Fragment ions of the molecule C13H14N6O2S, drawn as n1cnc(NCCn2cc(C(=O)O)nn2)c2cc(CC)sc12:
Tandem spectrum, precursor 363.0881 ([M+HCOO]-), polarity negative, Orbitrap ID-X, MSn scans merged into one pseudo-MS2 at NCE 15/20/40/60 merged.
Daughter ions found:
40.019 ... 33 (C2H2N-); 68.025 ... 97 (C2H2N3-); 150.025 ... 4 (C7H6N2S-); 177.049 ... 5 (C9H9N2S-); 204.060 ... 17 (C10H10N3S-); 245.086 ... 39; 273.092 ... 100 (C12H13N6S-); 317.082 ... 19 (C13H13N6O2S-)
